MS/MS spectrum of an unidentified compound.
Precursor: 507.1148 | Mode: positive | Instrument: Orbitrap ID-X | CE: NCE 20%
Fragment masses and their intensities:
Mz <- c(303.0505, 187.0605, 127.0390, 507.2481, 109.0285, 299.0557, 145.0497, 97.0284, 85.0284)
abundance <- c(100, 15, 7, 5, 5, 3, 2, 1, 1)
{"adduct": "[M+H]+", "formula": "C23H22O13", "smiles": "CC(=O)OCC1OC(Oc2c(-c3ccc(O)c(O)c3)oc3cc(O)cc(O)c3c2=O)C(O)C(O)C1O", "reported_from": "Morus alba, Consolida oliveriana, Morus indica and others"}
